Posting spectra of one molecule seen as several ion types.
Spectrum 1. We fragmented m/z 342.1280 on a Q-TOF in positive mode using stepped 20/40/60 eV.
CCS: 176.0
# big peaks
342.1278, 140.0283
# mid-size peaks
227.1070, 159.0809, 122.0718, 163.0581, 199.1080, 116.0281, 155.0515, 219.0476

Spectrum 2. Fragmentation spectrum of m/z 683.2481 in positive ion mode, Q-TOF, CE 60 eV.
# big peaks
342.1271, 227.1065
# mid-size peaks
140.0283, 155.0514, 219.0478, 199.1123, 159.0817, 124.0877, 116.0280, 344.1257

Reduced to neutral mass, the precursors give 341.1207 from 342.1280 as [M+H]+; 341.1204 from 683.2481 as [2M+H]+.
Formula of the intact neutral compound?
C18H19N3O2S
Identify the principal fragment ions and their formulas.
from the [2M+H]+ precursor, 342.1271 C18H20N3O2S+, 219.0478 C12H11O2S+, 159.0817 C11H11O+, 140.0283 C5H6N3S+, 124.0877 C6H10N3+
Best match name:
6,7-dimethyl-4-({[5-methyl-4-(prop-2-en-1-yl)-4H-1,2,4-triazol-3-yl]sulfanyl}methyl)-2H-chromen-2-one
Output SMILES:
C=CCn1c(C)nnc1SCc1cc(=O)oc2cc(C)c(C)cc12
